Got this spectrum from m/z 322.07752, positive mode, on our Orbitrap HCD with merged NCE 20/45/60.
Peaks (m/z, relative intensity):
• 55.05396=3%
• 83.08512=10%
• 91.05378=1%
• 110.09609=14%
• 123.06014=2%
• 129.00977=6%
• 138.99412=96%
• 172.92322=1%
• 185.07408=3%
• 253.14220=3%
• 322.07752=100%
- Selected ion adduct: [M+H]+
- Candidate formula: C15H16ClN3OS
- Ion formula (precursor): C15H17ClN3OS+
- Give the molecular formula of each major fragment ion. 138.99412 C7H4ClO+; 83.08512 C6H11+; 55.05396 C4H7+
- Which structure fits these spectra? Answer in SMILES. O=C(Nc1nnc(C2CCCCC2)s1)c1ccc(Cl)cc1
